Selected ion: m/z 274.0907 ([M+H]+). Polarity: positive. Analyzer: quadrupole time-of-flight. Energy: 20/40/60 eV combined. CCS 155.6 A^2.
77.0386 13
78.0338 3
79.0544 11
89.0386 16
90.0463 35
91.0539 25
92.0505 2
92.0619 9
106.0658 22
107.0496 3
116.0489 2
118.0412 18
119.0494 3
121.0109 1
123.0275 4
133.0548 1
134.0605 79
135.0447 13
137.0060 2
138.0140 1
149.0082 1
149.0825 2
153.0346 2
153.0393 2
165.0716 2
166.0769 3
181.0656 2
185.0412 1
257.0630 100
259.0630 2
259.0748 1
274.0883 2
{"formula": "C15H15NO2S", "neutral_losses": "H3N (ammonia) to 257.0630", "groups": "amide; methoxy; thioether; benzene ring", "smiles": "c1cc(OC)cc(SCc2cccc(C(N)=O)c2)c1"}
